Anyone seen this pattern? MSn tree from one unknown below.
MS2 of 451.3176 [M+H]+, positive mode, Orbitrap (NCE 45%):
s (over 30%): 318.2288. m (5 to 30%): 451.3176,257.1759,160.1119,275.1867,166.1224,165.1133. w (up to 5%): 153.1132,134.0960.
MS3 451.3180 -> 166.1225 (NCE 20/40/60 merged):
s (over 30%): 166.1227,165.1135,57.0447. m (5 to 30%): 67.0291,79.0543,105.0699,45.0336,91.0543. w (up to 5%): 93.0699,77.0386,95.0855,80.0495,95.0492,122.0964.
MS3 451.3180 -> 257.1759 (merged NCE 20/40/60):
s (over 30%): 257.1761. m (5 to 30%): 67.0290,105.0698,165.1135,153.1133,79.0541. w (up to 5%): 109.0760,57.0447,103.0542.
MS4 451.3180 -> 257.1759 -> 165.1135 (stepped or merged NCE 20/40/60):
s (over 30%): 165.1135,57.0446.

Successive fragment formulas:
C26H39N6O+ -(C16H23N5)-> C10H16NO+
C26H39N6O+ -(C11H18N2O)-> C15H21N4+ -(C7H8)-> C8H13N4+
Molecular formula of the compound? C26H38N6O
Which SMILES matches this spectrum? CCCNc1cc(N2CCC(CCC(=O)NCCN3CCc4ccccc4C3)CC2)ncn1
What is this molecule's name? 3-{1-[6-(PROPYLAMINO)PYRIMIDIN-4-YL]PIPERIDIN-4-YL}-N-[2-(1,2,3,4-TETRAHYDROISOQUINOLIN-2-YL)ETHYL]PROPANAMIDE
